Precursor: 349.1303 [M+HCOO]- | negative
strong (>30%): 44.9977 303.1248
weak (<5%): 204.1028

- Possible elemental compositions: C14H21FO6 (-0.4 ppm), C18H16N4O (-1.0 ppm), C9H22ClFN4O4 (+2.4 ppm), C11H22F2O7 (-4.2 ppm); 19 CHNOPSFCl formulas within 5 ppm
- Anyone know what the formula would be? C18H16N4O
- Annotate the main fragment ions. 303.1248 C18H15N4O-
- Which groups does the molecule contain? amide, benzene ring, indole, imidazole
- Compound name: N-[(1-METHYL-1H-1,3-BENZODIAZOL-5-YL)METHYL]-1H-INDOLE-6-CARBOXAMIDE
- Predicted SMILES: Cn1cnc2cc(CNC(=O)c3ccc4cc[nH]c4c3)ccc21
- Which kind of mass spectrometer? Orbitrap ID-X
- Energy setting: NCE 15%
